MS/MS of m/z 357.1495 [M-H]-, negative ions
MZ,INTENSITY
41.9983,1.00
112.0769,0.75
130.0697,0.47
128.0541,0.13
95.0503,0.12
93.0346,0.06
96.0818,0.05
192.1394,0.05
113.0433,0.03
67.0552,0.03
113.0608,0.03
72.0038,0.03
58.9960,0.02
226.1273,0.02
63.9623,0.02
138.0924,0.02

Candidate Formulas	C11H25Cl2FN8 (+1.3 ppm), C16H26N2O5S (+1.5 ppm), C19H31ClS2 (+3.4 ppm); 36 CHNOPSFCl formulas within 5 ppm
Formula	C16H26N2O5S
Fragments	192.1394 C12H18NO-; 130.0697 C6H12NS-; 128.0541 C6H10NS-; 112.0769 C6H10NO-; 96.0818 C6H10N-; 95.0503 C6H7O-; 93.0346 C6H5O-; 41.9983 CNO-
Class	Amino acids, peptides, and analogues
Groups	carboxylic acid; amide; primary amine; thioether
Smiles	CC1(C)CC1C(=O)NC(=CCCCCSCC(N)C(=O)O)C(=O)O
Name	Cilastatin
Instrument	Orbitrap ID-X
Collision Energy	NCE 60
